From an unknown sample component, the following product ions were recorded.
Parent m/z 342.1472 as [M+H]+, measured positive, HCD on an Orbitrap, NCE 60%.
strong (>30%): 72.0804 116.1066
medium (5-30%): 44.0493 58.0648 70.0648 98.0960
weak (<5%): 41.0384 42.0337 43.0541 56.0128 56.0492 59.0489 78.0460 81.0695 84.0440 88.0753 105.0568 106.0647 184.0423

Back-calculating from [M+H]+, 342.1472 - 1.0073 yields a neutral mass of 341.1399 Da.
Exam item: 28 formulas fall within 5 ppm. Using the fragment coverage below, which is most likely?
C16H16FN7O -0.3 ppm, 100%
C15H23N3O4S -2.9 ppm, 100%
C13H17F2N7O2 -3.7 ppm, 100%
C11H19N9O2S +4.9 ppm, 100%
C16H16FN7O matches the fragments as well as C15H23N3O4S; still, the formula is C15H23N3O4S (-2.9 ppm, RDBE 6).
With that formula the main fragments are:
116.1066 C6H14NO+, loss of C9H10N2O3S
98.0960 C6H12N+, loss of C9H12N2O4S
72.0804 C4H10N+, loss of C11H14N2O4S
70.0648 C4H8N+, loss of C11H16N2O4S
58.0648 C3H8N+, loss of C12H16N2O4S
44.0493 C2H6N+, loss of C13H18N2O4S
42.0337 C2H4N+, loss of C13H20N2O4S
Which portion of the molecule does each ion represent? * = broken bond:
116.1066 *N1CCCOC(C)C1
Best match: CC1CN(C(=O)NCc2cccc(NS(C)(=O)=O)c2)CCCO1 [C15H23N3O4S]
